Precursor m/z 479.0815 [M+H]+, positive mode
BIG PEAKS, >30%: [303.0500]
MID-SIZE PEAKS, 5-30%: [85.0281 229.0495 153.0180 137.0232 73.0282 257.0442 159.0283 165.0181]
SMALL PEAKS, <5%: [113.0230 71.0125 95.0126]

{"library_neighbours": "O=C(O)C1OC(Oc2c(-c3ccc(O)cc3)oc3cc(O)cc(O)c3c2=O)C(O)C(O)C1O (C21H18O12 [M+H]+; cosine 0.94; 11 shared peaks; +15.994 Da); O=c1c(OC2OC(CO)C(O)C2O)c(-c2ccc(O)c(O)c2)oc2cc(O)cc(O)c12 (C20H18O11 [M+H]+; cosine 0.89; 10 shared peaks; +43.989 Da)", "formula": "C21H18O13", "precursor_ion": "C21H19O13+", "fragments": "303.0500 C15H11O7+; 257.0442 C14H9O5+; 165.0181 C8H5O4+; 159.0283 C6H7O5+; 153.0180 C7H5O4+; 113.0230 C5H5O3+; 85.0281 C4H5O2+; 73.0282 C3H5O2+", "smiles": "c1(O)cc(O)c2c(=O)c(OC3OC(C(=O)O)C(O)C(O)C3O)c(-c3ccc(O)c(O)c3)oc2c1", "name": "quercetin 3-O-glucuronide", "reported_from": "Vitis vinifera, Betula pendula and others", "instrument": "Orbitrap ID-X", "collision_energy": "NCE 15/20/60 merged"}
